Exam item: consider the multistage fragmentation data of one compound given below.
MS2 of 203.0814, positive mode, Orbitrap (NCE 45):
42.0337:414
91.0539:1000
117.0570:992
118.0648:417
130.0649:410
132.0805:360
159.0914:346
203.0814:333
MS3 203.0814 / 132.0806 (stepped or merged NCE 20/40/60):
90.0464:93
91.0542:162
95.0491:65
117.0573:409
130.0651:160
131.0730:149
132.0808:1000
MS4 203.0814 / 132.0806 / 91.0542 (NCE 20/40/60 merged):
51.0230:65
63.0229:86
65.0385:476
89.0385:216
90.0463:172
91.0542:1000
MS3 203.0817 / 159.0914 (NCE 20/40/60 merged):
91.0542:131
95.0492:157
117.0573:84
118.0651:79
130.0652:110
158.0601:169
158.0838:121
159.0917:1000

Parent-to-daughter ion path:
C11H11N2O2+, minus CO2 gives C10H11N2+
- Precursor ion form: [M+H]+
- Which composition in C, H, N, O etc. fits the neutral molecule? C11H10N2O2
- Molecular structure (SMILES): Cn1cc(-c2cccc(C(=O)O)c2)cn1
